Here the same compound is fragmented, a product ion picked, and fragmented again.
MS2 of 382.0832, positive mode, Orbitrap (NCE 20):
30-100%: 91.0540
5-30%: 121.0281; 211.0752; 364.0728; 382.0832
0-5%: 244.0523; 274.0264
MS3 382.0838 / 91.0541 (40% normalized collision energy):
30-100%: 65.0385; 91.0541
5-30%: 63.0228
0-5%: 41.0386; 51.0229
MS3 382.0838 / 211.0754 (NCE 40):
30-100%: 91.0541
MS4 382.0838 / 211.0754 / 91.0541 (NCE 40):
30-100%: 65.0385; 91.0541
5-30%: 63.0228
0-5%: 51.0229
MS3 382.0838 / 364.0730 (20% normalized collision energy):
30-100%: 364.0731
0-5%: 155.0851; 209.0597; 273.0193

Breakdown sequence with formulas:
C21H17ClNO4+, minus C14H10ClNO4 gives C7H7+
C21H17ClNO4+, minus C7H6ClNO2 gives C14H11O2+, minus C7H4O2 gives C7H7+
C21H17ClNO4+, minus H2O gives C21H15ClNO3+
ADDUCT	[M+H]+
FORMULA	C21H16ClNO4
SMILES	O=C(Nc1ccc(Cl)c(C(=O)O)c1)c1ccc(OCc2ccccc2)cc1
